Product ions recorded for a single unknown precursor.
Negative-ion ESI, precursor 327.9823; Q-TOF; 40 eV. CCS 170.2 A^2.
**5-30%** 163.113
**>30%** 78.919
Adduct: [M-H]-
Neutral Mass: 328.9899
Precursor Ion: C12H11BrNO5-
Fragments: 78.919 Br-
Diagnostic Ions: 78.919 = bromide
Formula: C12H12BrNO5
Rdbe: 7
Groups: carboxylic acid; amide; benzene ring; aryl bromide
Smiles: CN(CCC(=O)O)C(=O)c1cc2c(cc1Br)OCO2
